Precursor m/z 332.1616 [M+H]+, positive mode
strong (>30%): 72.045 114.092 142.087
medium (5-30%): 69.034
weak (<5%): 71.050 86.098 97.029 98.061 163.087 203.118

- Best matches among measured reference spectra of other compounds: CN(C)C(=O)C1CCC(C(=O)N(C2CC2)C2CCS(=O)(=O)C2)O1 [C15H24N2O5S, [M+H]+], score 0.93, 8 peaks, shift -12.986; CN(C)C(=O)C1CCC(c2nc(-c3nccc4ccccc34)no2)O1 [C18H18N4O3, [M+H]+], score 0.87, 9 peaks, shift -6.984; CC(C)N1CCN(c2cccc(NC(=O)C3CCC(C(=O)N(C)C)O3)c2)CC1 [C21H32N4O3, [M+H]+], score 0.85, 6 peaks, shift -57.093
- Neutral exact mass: 331.1532
- Which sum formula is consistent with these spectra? C17H21N3O4
- What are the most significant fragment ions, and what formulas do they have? 142.087 C7H12NO2+, 114.092 C6H12NO+, 97.029 C5H5O2+, 72.045 C3H6NO+, 69.034 C4H5O+
- Name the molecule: rac-(2R,5S)-5-[3-(3-methoxy-5-methylphenyl)-1,2,4-oxadiazol-5-yl]-N,N-dimethyloxolane-2-carboxamide
- Which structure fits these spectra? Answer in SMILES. COc1cc(C)cc(-c2noc(C3CCC(C(=O)N(C)C)O3)n2)c1
- MS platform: Bruker timsTOF Pro 2
- Energy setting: 40 eV
- Collision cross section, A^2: 178.6
